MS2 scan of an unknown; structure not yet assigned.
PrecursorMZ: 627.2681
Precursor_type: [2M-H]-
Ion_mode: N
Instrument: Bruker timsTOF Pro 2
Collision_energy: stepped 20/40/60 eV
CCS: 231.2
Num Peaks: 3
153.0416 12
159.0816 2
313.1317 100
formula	C16H18N4O3
name	3,4,7-trimethyl-N-[2-(5-oxo-4,5-dihydro-1H-1,2,4-triazol-3-yl)ethyl]-1-benzofuran-2-carboxamide
smiles	Cc1ccc(C)c2c(C)c(C(=O)NCCc3n[nH]c(=O)[nH]3)oc12
